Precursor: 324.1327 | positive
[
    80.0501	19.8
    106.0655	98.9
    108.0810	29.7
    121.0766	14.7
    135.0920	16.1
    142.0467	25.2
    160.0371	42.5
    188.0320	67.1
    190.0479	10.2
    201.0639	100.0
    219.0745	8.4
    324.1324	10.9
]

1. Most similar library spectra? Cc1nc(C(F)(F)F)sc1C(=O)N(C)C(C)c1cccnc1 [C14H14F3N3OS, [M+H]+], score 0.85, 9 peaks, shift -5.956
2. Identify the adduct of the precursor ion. [M+H]+
3. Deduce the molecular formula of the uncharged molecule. C16H16F3N3O
4. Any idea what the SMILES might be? Cc1nc(C(F)(F)F)ccc1C(=O)N(C)C(C)c1cccnc1
5. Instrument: Bruker timsTOF Pro 2
6. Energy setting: 40 eV
7. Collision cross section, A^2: 179.6
